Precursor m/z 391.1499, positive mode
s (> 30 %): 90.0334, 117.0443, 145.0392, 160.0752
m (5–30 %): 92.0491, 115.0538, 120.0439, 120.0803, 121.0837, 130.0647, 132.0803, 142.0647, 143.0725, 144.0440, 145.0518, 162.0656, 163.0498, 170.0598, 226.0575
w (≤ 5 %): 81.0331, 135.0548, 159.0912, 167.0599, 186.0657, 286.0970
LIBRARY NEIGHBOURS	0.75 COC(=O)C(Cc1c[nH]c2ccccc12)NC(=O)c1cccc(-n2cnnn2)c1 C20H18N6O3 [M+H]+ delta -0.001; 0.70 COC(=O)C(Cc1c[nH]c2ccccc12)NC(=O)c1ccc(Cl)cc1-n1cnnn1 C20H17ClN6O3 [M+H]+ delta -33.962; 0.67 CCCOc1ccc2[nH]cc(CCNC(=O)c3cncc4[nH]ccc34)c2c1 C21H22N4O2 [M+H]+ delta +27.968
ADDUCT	[M+H]+
NEUTRAL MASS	390.1440
FORMULA	C20H18N6O3
FRAGMENTS	170.0598 C11H8NO+; 160.0752 C10H10NO+; 143.0725 C10H9N+; 130.0647 C9H8N+; 90.0334 C6H4N+
CLASS	Benzenoids / Benzene and substituted derivatives
SMILES	COC(=O)C(Cc1c[nH]c2ccccc12)NC(=O)c1ccccc1-n1cnnn1
INSTRUMENT	Orbitrap ID-X
COLLISION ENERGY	NCE 60
